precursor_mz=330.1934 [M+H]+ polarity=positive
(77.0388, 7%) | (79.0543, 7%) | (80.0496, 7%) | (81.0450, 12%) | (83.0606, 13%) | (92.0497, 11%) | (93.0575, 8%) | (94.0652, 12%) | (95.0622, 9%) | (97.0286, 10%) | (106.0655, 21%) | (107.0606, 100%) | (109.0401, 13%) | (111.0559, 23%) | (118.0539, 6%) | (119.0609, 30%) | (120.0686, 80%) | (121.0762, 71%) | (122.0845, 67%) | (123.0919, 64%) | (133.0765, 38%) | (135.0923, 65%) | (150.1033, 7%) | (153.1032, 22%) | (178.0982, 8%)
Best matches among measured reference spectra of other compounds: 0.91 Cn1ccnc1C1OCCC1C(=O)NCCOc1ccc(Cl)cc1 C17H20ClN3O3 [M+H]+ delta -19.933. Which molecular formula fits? C17H23N5O2. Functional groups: amide; pyridine; imidazole. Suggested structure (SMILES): CN(C)c1cc(CNC(=O)C2CCOC2c2nccn2C)ccn1. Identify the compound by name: (2R,3R)-N-{[2-(dimethylamino)pyridin-4-yl]methyl}-2-(1-methyl-1H-imidazol-2-yl)oxolane-3-carboxamide. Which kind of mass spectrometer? Bruker timsTOF Pro 2. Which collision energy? 60 eV. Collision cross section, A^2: 184.9.
